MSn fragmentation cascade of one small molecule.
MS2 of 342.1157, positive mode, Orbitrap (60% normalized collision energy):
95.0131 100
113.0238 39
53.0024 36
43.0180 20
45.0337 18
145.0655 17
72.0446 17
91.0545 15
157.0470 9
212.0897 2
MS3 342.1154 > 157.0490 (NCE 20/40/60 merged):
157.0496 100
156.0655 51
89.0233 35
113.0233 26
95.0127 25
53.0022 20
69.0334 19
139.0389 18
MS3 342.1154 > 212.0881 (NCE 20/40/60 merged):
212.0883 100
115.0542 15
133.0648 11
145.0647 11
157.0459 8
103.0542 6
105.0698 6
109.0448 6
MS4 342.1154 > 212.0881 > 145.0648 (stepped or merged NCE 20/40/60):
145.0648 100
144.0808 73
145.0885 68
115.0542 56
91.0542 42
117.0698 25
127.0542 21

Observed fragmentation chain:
C16H18F2NO5+ -(C9H9F2NO)-> C7H9O4+
C16H18F2NO5+ -(C5H6O4)-> C11H12F2NO+ -(CH3F2N)-> C10H9O+
1. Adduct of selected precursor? [M+H]+
2. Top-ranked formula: C16H17F2NO5
3. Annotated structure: N1(C(=O)C2(C(=O)O)CC2)CCOC(c2cccc(OC(F)F)c2)C1
